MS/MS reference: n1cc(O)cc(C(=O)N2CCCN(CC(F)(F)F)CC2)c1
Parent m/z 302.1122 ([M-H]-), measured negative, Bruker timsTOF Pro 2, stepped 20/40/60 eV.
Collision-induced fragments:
intense (> 30 %): 302.1116 [C13H15F3N3O2-]
moderate (5–30 %): 282.1059 [C13H14F2N3O2-] 262.0991 [C13H13FN3O2-] 163.0499 [C6H6F3N2-] 149.0362 [C7H5N2O2-] 189.0674 [C10H9N2O2-] 232.1106 [C12H14N3O2-]
faint (≤ 5 %): 93.0217 [C5H3NO-] 161.0349 [C8H5N2O2-] 177.0680 [C9H9N2O2-] 242.0961 94.0281 [C5H4NO-]
